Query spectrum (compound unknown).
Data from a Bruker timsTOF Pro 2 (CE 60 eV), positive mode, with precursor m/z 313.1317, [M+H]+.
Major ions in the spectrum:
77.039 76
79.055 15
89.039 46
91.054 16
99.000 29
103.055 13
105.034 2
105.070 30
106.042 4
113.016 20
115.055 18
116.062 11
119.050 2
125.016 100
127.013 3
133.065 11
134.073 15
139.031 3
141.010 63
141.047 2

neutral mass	312.1241
precursor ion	C15H22ClN2O3+
fragments	141.010 C7H6ClO+; 125.016 C7H6Cl+; 77.039 C6H5+
diagnostic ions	125.016 = chlorobenzyl, 91.054 = benzyl/tropylium, 77.039 = phenyl
formula	C15H21ClN2O3
rdbe	6
groups	amide, tertiary amine, benzene ring, morpholine, aryl chloride
smiles	CCOc1cccc(Cl)c1CN1CCOC(C(=O)NC)C1
